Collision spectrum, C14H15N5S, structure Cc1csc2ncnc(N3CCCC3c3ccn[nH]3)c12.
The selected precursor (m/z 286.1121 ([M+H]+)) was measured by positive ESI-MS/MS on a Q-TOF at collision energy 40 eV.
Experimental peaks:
286.1121 132 C14H16N5S+
178.0437 459 C8H8N3S+
166.0437 929 C7H8N3S+
150.0248 174 C7H6N2S+
149.0173 136 C7H5N2S+
121.0764 999 C7H9N2+
119.0608 78 C7H7N2+
106.0528 48 C6H6N2+
104.0498 51 C7H6N+
94.0655 331 C6H8N+
81.0575 49
81.0453 210 C4H5N2+
80.0500 74 C5H6N+
77.0390 59
69.0454 22 C3H5N2+
